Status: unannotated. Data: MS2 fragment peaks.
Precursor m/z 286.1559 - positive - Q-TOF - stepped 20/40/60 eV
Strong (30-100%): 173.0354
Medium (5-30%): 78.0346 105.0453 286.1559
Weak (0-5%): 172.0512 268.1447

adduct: [M+H]+
neutral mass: 285.1477
fragments: 173.0354 C9H5N2O2+, 172.0512 C9H6N3O+, 78.0346 C5H4N+
formula: C16H19N3O2
rdbe: 9
smiles: c1ccc2ncc(C(=O)NCC3CCCCC3)c(=O)n2c1
name: N-(cyclohexylmethyl)-4-oxo-4H-pyrido[1,2-a]pyrimidine-3-carboxamide
